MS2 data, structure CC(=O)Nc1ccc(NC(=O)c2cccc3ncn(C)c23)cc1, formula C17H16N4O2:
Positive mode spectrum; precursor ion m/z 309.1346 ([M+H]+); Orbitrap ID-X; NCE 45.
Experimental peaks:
big peaks (above 30% of base peak) | 133.0759 [C8H9N2+]; 159.0552 [C9H7N2O+]
mid-size peaks (5-30%) | 107.0603 [C6H7N2+]; 131.0603 [C8H7N2+]; 149.0709 [C8H9N2O+]; 309.1347 [C17H17N4O2+]
small peaks (below 5%) | 92.0494 [C6H6N+]; 132.0681 [C8H8N2+]; 177.0659 [C9H9N2O2+]; 267.1241 [C15H15N4O+]
